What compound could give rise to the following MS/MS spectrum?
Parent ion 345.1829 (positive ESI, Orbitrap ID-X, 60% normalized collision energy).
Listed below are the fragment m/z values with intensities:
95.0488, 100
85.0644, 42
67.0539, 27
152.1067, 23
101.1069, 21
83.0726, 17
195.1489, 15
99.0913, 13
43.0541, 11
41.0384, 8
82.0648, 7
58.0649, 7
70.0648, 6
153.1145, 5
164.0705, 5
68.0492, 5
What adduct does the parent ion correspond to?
[M+H]+
Which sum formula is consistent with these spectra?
C16H28N2O4S
Compound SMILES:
C1CCC(C(=O)N2CCCN(C(=O)C(C)C)CC2)(S(C)(=O)=O)C1
